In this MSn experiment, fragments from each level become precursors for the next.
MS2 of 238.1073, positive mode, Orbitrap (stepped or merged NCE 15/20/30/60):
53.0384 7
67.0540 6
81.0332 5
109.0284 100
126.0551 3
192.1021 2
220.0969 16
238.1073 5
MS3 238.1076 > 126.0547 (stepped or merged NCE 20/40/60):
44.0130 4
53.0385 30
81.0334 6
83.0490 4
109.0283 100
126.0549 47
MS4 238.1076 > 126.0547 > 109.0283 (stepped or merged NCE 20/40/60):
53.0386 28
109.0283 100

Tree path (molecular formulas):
C12H16NO4+ -(C6H8O2)-> C6H8NO2+ -(H3N)-> C6H5O2+
Adduct: [M+H]+
Formula: C12H15NO4
Smiles: Cc1ccoc1C(=O)NC1CCC(C(=O)O)C1
